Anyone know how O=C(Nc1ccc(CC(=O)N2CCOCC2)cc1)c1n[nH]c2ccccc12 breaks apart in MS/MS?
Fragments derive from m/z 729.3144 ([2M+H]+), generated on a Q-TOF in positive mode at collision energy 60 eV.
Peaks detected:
>30%	221.1301 [C12H17N2O2+] 145.0406 [C8H5N2O+]
5-30%	232.1094
CCS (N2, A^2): 269.6
